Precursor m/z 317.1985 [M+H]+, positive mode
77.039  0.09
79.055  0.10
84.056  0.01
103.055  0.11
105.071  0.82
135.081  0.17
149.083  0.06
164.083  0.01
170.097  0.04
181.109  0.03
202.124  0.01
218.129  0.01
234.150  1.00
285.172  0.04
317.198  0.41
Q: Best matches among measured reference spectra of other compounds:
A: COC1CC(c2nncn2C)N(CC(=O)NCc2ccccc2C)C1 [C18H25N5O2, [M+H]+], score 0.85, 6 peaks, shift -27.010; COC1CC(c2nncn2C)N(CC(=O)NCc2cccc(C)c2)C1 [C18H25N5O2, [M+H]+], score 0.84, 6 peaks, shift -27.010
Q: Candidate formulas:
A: C16H29ClN2O2 (-1.7 ppm), C10H24N10S (+1.9 ppm), C17H24N4O2 (+4.1 ppm), C12H22F2N8 (-7.4 ppm), C10H21FN10O (+9.0 ppm); 19 CHNOPSFCl formulas within 10 ppm
Q: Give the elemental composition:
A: C17H24N4O2
Q: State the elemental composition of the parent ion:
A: C17H25N4O2+
Q: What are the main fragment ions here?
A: 234.150 C14H20NO2+, 135.081 C9H11O+, 105.071 C8H9+, 103.055 C8H7+, 79.055 C6H7+
Q: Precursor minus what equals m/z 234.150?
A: C3H5N3
Q: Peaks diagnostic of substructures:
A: 77.039 = phenyl
Q: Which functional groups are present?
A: methoxy; tertiary amine; benzene ring; pyrrolidine
Q: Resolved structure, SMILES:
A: COCc1cccc(CN2CC(OC)CC2c2nc(C)n[nH]2)c1
Q: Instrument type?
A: Bruker timsTOF Pro 2
Q: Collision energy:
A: stepped 20/40/60 eV
Q: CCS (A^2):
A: 176.2
